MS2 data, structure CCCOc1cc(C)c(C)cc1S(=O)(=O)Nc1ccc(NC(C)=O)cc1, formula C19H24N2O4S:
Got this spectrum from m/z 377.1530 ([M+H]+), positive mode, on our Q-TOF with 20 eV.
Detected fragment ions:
150.079;999 C8H10N2O+,
149.072;620 C8H9N2O+,
165.067;524,
335.106;135 C16H19N2O4S+,
169.032;124 C8H9O2S+,
108.068;90 C6H8N2+,
213.033;86,
377.153;60 C19H25N2O4S+,
107.061;54 C6H7N2+,
133.077;41 C8H9N2+,
164.119;41 C11H16O+,
227.074;36 C11H15O3S+,
123.056;32
CCS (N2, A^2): 192.8
